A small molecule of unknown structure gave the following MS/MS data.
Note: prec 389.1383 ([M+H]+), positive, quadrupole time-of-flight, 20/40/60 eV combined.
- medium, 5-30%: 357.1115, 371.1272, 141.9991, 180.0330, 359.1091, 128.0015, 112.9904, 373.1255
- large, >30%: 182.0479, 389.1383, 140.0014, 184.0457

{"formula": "C19H21ClN4O3", "smiles": "COC(=O)c1cc(NC(=O)c2nc(N3CCCC3)ncc2Cl)cc(C)c1C"}
